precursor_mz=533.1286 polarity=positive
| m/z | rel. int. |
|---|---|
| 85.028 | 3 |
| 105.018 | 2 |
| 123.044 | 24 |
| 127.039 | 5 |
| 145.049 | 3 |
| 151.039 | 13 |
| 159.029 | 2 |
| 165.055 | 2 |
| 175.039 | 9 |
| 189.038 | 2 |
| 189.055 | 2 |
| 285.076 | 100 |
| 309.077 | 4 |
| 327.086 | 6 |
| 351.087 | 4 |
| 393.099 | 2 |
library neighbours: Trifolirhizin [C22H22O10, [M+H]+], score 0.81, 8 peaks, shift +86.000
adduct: [M+H]+
neutral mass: 532.1217
candidate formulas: C16H25F4N8O2PS2 (-0.5 ppm), C25H24O13 (-0.7 ppm), C15H30F2N2O12S2 (+0.9 ppm), C21H26ClFN4O7S (+3.5 ppm), C18H28Cl2F2N6O4S (-4.6 ppm); 327 CHNOPSFCl formulas within 5 ppm
formula: C25H24O13
class: Isoflavonoids / Furanoisoflavonoids
groups: carboxylic acid; ester; alcohol; glycoside; benzene ring
smiles: O=C(O)CC(=O)OCC1OC(Oc2ccc3c(c2)OCC2c4cc5c(cc4OC32)OCO5)C(O)C(O)C1O
main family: Fabaceae
instrument: Orbitrap ID-X
collision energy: NCE 20%
